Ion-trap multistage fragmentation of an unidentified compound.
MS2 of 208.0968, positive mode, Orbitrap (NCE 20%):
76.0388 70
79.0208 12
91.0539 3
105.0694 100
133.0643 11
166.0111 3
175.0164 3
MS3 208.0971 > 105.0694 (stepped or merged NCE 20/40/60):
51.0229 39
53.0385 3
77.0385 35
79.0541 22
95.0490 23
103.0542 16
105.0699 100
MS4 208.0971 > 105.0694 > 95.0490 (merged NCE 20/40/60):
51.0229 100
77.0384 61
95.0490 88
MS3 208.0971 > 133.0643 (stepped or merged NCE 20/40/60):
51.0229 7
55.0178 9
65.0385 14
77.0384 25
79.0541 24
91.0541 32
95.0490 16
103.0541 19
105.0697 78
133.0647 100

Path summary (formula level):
C11H14NO3+ -(C3H5NO3)-> C8H9+
C11H14NO3+ -(C2H5NO2)-> C9H9O+
In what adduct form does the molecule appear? [M+H]+. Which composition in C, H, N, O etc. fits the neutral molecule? C11H13NO3. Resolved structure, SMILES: C(NC(=O)CCc1ccccc1)C(=O)O. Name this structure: Phenylpropionylglycine.
